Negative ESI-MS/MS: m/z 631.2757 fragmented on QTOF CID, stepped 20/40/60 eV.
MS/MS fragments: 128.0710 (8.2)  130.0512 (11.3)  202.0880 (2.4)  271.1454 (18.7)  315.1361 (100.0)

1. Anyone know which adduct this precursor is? [2M-H]-
2. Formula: C17H20N2O4
3. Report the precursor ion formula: C34H39N4O8-
4. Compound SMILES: O=C(O)C1COCCN1C(=O)CCc1c[nH]c2c(C)cccc12
5. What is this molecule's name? 4-[3-(7-methyl-1H-indol-3-yl)propanoyl]morpholine-3-carboxylic acid
